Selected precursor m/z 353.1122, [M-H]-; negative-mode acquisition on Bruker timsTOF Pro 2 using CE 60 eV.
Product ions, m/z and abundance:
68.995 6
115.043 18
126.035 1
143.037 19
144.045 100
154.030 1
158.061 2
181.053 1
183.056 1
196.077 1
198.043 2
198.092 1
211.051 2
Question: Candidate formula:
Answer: C17H17F3N2O3
Question: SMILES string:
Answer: FC(F)(F)C1CN(C(=O)c2cc3ccccc3c(=O)[nH]2)CC(C)(C)O1
